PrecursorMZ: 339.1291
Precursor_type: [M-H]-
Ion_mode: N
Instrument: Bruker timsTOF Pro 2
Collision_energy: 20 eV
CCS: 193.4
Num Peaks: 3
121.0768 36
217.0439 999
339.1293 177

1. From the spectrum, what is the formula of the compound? C18H20N4OS
2. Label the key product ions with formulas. 217.0439 C11H9N2OS-, 121.0768 C7H9N2-
3. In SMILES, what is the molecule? c1cnc(C(NC(=O)c2ccc(-c3csc(C)n3)cc2)C(C)C)[nH]1
4. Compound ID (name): N-[(1S)-1-(1H-imidazol-2-yl)-2-methylpropyl]-4-(2-methyl-1,3-thiazol-4-yl)benzamide
